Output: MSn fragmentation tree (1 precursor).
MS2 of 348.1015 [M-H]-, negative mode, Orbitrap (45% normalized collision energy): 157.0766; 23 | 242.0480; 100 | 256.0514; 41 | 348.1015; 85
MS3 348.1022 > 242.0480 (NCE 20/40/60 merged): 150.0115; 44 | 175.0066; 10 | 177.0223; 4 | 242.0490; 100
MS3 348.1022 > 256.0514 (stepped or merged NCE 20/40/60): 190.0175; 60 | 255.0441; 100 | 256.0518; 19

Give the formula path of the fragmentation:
C19H15ClN5- -(C6H6N)-> C13H9ClN4-
FORMULA: C19H16ClN5
SMILES: Cc1cc(NCc2cccnc2)n2ncc(-c3ccc(Cl)cc3)c2n1
